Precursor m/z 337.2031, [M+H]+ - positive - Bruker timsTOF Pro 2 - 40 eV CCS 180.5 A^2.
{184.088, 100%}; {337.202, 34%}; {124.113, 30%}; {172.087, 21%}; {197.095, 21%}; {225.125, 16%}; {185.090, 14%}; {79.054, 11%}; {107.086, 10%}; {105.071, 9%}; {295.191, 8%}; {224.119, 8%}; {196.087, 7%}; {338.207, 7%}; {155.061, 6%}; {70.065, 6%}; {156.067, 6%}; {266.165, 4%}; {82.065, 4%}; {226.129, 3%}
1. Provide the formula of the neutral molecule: C20H24N4O
2. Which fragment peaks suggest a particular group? 70.065 = pyrrolinium (proline/pyrrolidine immonium)
3. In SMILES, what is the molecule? CC(=O)N1CCCC1C1CCCN1c1ccnc(-c2ccccc2)n1
